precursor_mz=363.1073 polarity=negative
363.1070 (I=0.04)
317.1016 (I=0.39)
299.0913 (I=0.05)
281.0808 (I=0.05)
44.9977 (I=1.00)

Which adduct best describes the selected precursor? [M+HCOO]-
Possible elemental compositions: C14H10N10 (+0.3 ppm), C10H15FN6O5 (+0.9 ppm), C11H23ClO8 (+3.0 ppm), C17H18O6 (-3.9 ppm), C21H18OS (+4.0 ppm); 31 CHNOPSFCl formulas within 5 ppm
Identify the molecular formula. C17H18O6
Give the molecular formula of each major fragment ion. 317.1016 C17H17O6-, 299.0913 C17H15O5-, 281.0808 C17H13O4-
Compound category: Organoheterocyclic compounds > Pyrans > Pyranones and derivatives
What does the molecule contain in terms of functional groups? alcohol, benzene ring
Which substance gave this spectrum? Agarotetrol
Proposed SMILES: O=c1cc(CCc2ccccc2)oc2c1C(O)C(O)C(O)C2O
The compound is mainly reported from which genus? Aquilaria
Instrument: Orbitrap ID-X
CE: merged NCE 15/20/60
